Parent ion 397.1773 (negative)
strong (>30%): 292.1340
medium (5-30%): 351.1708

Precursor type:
[M+HCOO]-
What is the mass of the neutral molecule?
352.1787
Identify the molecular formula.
C21H24N2O3
Which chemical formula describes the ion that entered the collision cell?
C22H25N2O5-
Which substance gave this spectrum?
2-[1-(2-{[1,1'-biphenyl]-4-yl}acetyl)-3-hydroxypiperidin-3-yl]acetamide
Which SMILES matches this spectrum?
NC(=O)CC1(O)CCCN(C(=O)Cc2ccc(-c3ccccc3)cc2)C1
Which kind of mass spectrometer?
Bruker timsTOF Pro 2
Collision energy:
20 eV
CCS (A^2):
214.6
